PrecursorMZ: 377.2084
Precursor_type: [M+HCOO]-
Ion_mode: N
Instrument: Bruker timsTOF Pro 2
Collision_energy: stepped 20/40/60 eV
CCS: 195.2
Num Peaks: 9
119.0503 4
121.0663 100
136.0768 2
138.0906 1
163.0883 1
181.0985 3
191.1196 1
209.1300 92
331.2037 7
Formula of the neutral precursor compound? C19H28N2O3. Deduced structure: C(C)NC(=O)C1(NC(=O)CCOc2ccc(C)c(C)c2)CCCC1. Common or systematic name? 1-[3-(3,4-dimethylphenoxy)propanamido]-N-ethylcyclopentane-1-carboxamide.
